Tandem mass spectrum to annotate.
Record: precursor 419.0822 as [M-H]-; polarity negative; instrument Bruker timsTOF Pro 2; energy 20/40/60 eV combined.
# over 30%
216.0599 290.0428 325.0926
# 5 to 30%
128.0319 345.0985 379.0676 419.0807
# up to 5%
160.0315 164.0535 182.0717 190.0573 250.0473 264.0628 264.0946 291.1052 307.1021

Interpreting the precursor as [M-H]- gives M = 419.0822 + 1.0073, i.e. 420.0895 Da.
Formula: C19H18F2N4OS2, +1.1 ppm, RDBE 12 (one of 268 candidates at 10 ppm).
How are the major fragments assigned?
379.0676 C19H15N4OS2-, loss of F2H2
290.0428 C13H12N3OS2-, loss of C6H5F2N
216.0599 C11H10N3S-, loss of C8H7F2NOS
128.0319 C6H4F2N-, loss of C13H13N3OS2
Assign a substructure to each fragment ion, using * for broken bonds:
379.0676 *c1cccc(*)c1NC(=O)CSc1nc(N)c2c3c(sc2n1)CCCCC3
290.0428 *C(=O)CSc1nc(N)c2c3c(sc2n1)CCCCC3
216.0599 *c1nc(N)c2c3c(sc2n1)CCCCC3
128.0319 *Nc1c(F)cccc1F
The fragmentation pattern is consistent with Nc1nc(SCC(=O)Nc2c(F)cccc2F)nc2sc3c(c12)CCCCC3, formula C19H18F2N4OS2.
